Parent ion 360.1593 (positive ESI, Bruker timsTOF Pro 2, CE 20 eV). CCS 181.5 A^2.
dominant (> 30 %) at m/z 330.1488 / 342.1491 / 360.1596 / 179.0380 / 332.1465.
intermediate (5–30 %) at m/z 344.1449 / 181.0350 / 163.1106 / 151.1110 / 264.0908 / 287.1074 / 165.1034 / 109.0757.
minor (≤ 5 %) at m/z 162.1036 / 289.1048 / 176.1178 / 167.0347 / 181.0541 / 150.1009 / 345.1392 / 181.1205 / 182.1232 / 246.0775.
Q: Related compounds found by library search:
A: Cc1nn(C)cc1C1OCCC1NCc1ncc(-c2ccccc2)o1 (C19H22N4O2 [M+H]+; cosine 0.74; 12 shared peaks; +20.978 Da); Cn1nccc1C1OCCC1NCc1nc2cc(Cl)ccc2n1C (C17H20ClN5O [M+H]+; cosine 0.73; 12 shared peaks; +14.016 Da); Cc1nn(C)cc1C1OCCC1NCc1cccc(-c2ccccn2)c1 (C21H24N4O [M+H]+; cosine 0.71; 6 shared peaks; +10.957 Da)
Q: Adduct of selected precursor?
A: [M+H]+
Q: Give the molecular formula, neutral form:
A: C18H22ClN5O
Q: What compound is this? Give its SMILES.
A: C1(NCc2nc3cc(Cl)ccc3n2C)CCOC1c1cnn(C)c1C
Q: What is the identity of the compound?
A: (2R,3S)-N-[(5-chloro-1-methyl-1H-1,3-benzodiazol-2-yl)methyl]-2-(1,5-dimethyl-1H-pyrazol-4-yl)oxolan-3-amine
